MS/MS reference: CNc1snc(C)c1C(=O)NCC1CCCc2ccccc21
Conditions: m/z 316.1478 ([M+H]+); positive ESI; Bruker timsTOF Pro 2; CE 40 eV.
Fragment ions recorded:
s (30-100%): 155.0283 [C6H7N2OS+] 145.1020 [C11H13+]. m (5-30%): 117.0707 [C9H9+] 114.0017 128.0172 [C5H6NOS+] 91.0549 [C7H7+]. w (0-5%): 157.0249 130.0787 [C10H10+] 86.0063 154.0442 [C6H8N3S+] 105.0708 [C8H9+] 82.0292 [C4H4NO+] 143.0867 [C11H11+] 126.0022 [C5H4NOS+].
Ion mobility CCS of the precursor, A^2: 174.4
